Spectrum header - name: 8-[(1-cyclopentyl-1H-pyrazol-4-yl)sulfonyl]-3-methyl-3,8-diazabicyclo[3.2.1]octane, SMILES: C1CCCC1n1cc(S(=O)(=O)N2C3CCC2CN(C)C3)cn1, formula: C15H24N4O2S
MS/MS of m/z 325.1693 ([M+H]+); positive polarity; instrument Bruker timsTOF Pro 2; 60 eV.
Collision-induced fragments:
mz_array: [82.066,130.991,257.108,96.081,68.050,94.066,80.050,84.081]
intensity_array: [1.00,0.97,0.38,0.30,0.22,0.20,0.19,0.19]
